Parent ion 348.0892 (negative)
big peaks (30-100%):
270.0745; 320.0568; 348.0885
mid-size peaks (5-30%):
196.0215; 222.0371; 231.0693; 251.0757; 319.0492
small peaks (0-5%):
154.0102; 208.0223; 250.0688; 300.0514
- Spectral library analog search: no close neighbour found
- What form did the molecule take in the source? [M-H]-
- From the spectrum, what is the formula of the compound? C15H18F3NO3S
- What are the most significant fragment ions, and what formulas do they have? 320.0568 C13H13F3NO3S-; 319.0492 C13H12F3NO3S-; 270.0745 C13H11F3NO2-; 222.0371 C11H6F2NO2-; 196.0215 C9H4F2NO2-
- Report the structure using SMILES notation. CCS(=O)C1CCCCC1NC(=O)c1cc(F)c(F)c(O)c1F
- MS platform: Bruker timsTOF Pro 2
- Energy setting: 20 eV
- Collision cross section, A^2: 178.0
